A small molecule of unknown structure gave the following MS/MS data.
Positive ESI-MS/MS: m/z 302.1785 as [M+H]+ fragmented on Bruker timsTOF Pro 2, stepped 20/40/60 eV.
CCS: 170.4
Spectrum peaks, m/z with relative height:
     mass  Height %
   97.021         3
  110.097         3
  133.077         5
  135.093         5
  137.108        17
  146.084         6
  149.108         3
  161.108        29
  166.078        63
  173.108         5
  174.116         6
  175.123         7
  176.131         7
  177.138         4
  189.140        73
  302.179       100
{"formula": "C16H20FN5", "smiles": "Cn1c(C2CCCN2c2ncc(F)cn2)nc2c1CCCC2"}
